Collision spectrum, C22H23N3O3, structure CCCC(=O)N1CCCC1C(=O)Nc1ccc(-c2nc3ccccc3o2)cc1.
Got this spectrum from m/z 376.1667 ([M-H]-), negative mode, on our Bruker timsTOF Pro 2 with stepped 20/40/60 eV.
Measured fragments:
strong (>30%): 306.1249 209.0720 376.1664
medium (5-30%): 118.0291
CCS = 225.5
